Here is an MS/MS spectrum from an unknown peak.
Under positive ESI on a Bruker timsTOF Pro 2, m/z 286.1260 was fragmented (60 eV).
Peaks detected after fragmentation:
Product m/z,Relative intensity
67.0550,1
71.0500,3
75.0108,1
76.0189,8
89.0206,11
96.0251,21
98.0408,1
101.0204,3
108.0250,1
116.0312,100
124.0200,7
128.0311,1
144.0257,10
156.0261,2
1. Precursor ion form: [M+H]+
2. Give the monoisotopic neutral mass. 285.1176
3. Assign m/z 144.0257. C6H4F2NO+
4. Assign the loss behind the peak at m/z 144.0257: C8H14O2
5. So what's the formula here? C14H17F2NO3
6. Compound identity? N-(2,4-difluoro-6-hydroxyphenyl)-2-(3-ethoxycyclobutyl)acetamide
7. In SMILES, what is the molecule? Fc1cc(O)c(NC(=O)CC2CC(OCC)C2)c(F)c1
